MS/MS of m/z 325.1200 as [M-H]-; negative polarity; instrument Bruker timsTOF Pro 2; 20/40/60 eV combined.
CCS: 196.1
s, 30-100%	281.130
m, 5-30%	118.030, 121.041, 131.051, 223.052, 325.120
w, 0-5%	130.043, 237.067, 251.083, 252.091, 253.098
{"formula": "C18H18N2O4", "smiles": "c1cc(OCC)ccc1C1(NC(=O)c2ccc(C(=O)O)cn2)CC1"}
